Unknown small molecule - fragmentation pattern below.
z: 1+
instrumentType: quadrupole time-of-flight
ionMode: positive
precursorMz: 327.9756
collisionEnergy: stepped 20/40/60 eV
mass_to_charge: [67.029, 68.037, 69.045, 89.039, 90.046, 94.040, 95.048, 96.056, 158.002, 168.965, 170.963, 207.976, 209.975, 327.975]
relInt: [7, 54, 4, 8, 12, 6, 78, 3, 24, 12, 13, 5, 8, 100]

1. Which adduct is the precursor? [M+H]+
2. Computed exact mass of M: 326.9677
3. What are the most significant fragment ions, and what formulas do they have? 168.965 C7H6Br+, 158.002 C4H4N3O2S+, 94.040 C4H4N3+, 90.046 C7H6+, 89.039 C7H5+
4. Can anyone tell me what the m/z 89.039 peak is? C7H5+
5. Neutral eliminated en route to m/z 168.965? C4H5N3O2S
6. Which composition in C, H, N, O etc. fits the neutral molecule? C11H10BrN3O2S
7. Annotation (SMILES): c1(Br)ccc(S(=O)(=O)Nc2cnccn2)c(C)c1
